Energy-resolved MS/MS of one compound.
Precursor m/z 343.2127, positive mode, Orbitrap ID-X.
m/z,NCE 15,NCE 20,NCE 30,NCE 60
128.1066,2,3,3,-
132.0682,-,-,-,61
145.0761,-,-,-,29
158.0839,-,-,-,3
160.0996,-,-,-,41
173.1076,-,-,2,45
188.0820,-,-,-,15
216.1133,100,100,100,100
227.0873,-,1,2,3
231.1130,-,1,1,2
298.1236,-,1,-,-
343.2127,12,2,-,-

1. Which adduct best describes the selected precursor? [M+H]+
2. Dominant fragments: 216.1133 C12H14N3O+; 188.0820 C10H10N3O+; 173.1076 C11H13N2+; 160.0996 C10H12N2+; 145.0761 C9H9N2+; 132.0682 C8H8N2+
3. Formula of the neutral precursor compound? C19H26N4O2
4. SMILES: CCn1c(CCNC(=O)N2CCC3(CCO3)CC2)nc2ccccc21
